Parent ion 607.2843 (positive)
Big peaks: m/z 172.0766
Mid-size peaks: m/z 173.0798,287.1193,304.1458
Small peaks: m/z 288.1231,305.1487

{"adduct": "[2M+H]+", "neutral_mass": "303.1383", "formula": "C16H18FN3O2", "smiles": "CCn1cc(C(=O)N2CC(F)CC2C(N)=O)c2ccccc21", "instrument": "Bruker timsTOF Pro 2", "collision_energy": "20/40/60 eV combined", "ccs": "231.4"}
